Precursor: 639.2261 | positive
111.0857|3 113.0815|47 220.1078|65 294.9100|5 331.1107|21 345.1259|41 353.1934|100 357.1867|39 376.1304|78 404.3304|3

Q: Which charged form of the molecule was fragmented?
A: [2M+Na]+
Q: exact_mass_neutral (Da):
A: 308.1195
Q: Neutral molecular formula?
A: C15H20N2O3S
Q: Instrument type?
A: Bruker timsTOF Pro 2
Q: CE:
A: stepped 20/40/60 eV
Q: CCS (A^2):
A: 249.1
